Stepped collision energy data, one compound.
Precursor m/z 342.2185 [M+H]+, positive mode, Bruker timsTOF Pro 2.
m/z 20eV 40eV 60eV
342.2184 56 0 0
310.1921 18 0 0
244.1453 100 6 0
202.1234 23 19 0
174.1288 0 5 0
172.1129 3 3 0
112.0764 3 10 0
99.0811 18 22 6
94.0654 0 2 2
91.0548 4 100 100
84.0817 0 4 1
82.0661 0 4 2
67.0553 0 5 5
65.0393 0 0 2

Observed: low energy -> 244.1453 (C14H18N3O+) base peak; high energy -> 91.0548 (C7H7+) base peak.
{"fragments": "310.1921 C19H24N3O+, 244.1453 C14H18N3O+, 99.0811 C6H11O+, 91.0548 C7H7+", "formula": "C20H27N3O2", "smiles": "c1(CN2CCC(c3nc(C4(OC)CCCC4)no3)CC2)ccccc1"}
